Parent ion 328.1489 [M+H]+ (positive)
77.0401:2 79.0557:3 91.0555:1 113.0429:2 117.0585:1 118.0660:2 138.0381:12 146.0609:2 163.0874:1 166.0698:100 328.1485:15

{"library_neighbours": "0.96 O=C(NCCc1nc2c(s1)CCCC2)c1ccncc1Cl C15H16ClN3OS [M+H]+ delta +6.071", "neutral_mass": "327.1405", "candidate_formulas": "C18H21N3OS (+3.3 ppm), C14H27ClFNO2S (-5.8 ppm), C20H22ClNO (+8.0 ppm); 40 CHNOPSFCl formulas within 10 ppm", "formula": "C18H21N3OS", "fragments": "166.0698 C9H12NS+, 138.0381 C7H8NS+", "rdbe": "10", "groups": "amide; pyridine; thiazole", "smiles": "CC(NC(=O)C1CC1c1cccnc1)c1nc2c(s1)CCCC2", "instrument": "Bruker timsTOF Pro 2", "collision_energy": "stepped 20/40/60 eV", "ccs": "185.6"}
